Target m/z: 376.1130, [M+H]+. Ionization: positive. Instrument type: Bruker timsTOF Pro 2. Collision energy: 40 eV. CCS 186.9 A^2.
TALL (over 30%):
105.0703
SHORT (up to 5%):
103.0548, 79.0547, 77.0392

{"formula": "C18H18FN3O3S", "smiles": "COc1cc(S(=O)(=O)Nc2ccnn2Cc2ccc(C)cc2)ccc1F", "name": "4-fluoro-3-methoxy-N-{1-[(4-methylphenyl)methyl]-1H-pyrazol-5-yl}benzene-1-sulfonamide"}
